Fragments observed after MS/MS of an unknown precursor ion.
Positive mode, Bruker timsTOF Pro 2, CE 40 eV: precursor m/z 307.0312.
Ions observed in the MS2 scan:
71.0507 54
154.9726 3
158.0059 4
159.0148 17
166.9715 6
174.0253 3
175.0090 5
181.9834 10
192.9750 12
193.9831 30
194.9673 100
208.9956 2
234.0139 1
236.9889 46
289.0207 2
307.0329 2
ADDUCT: [M+H]+
FORMULA: C14H11ClN2O2S
GROUPS: benzene ring; thiophene; aryl chloride
SMILES: Clc1c(-c2nnc(C3CCCO3)o2)sc2ccccc12
